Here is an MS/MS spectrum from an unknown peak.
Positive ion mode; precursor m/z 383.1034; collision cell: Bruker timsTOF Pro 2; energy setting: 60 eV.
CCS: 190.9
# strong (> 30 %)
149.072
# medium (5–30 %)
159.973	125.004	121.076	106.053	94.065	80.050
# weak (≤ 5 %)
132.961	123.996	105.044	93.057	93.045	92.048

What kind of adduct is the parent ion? [M+H]+. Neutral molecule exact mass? 382.0963. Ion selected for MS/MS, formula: C17H21Cl2N4O2+. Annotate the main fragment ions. 159.973 C6H4Cl2N+, 149.072 C8H9N2O+, 121.076 C7H9N2+, 106.053 C6H6N2+, 105.044 C6H5N2+. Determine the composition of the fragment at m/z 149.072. C8H9N2O+. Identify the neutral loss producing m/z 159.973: C11H17N3O2. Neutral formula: C17H20Cl2N4O2. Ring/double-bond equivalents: 9. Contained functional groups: amide, pyridine, pyrazole, aryl chloride. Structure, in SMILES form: CC1Cc2c(nn(C)c2C(=O)N(C)Cc2ncc(Cl)cc2Cl)C(C)O1.
